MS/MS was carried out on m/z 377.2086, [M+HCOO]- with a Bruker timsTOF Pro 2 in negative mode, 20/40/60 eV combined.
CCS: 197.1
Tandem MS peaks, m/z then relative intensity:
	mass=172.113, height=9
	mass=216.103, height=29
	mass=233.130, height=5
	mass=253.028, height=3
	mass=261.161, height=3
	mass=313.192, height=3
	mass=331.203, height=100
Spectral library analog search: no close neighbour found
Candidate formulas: C19H28N2O3 (+1.2 ppm), C12H25FN8O2 (+5.9 ppm), C19H28F4 (-7.0 ppm), C14H26F2N6O (-9.7 ppm); 18 CHNOPSFCl formulas within 10 ppm
What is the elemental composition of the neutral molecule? C19H28N2O3
Annotated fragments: 331.203 C19H27N2O3-; 233.130 C13H17N2O2-; 216.103 C13H14NO2-; 172.113 C12H14N-
RDB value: 7
Functional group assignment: amide, alcohol, benzene ring, piperidine
Any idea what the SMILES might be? c1(C(=O)NCC(=O)N2CCCC(O)C2C)ccc(C(C)(C)C)cc1
